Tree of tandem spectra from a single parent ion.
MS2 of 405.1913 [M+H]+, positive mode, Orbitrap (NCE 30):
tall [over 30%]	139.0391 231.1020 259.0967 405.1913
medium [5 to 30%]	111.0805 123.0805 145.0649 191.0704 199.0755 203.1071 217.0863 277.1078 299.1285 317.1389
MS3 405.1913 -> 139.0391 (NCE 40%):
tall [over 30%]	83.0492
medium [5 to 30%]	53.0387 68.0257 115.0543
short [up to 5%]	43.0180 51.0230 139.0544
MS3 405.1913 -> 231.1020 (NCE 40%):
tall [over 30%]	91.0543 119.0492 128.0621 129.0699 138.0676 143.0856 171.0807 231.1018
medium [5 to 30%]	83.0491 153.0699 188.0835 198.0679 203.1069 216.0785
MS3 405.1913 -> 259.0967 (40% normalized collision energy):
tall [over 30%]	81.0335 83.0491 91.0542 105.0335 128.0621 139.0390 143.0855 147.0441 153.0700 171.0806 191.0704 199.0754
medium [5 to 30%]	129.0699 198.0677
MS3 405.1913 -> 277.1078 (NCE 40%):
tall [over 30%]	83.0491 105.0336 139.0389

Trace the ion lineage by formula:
C22H29O7+ -(C15H22O4)-> C7H7O3+
C22H29O7+ -(C8H14O4)-> C14H15O3+
C22H29O7+ -(C7H14O3)-> C15H15O4+
C22H29O7+ -(C7H12O2)-> C15H17O5+
FORMULA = C22H28O7
CLASS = Organoheterocyclic compounds / Furofurans
SMILES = COc1cc(=O)oc(C=CC=CC=CC2OC3OC(C)C(C)(O)C3(C)C2O)c1C
NAME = Asteltoxin C
